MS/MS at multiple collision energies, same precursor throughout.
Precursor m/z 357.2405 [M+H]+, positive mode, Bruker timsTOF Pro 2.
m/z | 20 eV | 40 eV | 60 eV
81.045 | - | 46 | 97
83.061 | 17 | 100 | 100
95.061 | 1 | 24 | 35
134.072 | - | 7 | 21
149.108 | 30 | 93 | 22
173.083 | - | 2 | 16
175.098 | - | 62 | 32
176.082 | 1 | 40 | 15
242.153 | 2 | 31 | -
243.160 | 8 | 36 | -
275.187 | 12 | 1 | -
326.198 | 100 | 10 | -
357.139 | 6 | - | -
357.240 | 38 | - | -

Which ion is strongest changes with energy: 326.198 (C18H24N5O+) at the low end, 83.061 (C4H7N2+) at the high end.
FRAGMENTS	326.198 C18H24N5O+, 275.187 C15H23N4O+, 243.160 C14H19N4+, 176.082 C9H10N3O+, 175.098 C9H11N4+, 173.083 C9H9N4+, 149.108 C9H13N2+, 134.072 C7H8N3+
FORMULA	C19H28N6O
SMILES	CN1C(=O)CCC(NCc2ccnn2C2CCCC2)C1c1nccn1C
